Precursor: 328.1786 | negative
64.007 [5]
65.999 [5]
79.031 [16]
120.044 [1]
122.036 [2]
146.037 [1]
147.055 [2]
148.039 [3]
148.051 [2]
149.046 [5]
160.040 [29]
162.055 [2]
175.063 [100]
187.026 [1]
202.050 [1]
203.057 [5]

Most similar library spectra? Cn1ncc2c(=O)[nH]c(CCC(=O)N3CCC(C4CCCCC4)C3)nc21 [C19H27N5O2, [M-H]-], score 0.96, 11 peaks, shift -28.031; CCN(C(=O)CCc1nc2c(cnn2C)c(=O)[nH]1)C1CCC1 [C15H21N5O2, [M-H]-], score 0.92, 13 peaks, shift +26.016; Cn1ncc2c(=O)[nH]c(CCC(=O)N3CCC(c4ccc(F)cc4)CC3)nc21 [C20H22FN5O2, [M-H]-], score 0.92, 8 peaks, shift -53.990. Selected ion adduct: [M-H]-. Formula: C17H23N5O2. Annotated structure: Cn1ncc2c(=O)[nH]c(CCC(=O)N3CC(C4CCCC4)C3)nc21. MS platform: Bruker timsTOF Pro 2. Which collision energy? 60 eV. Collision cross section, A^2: 180.0.
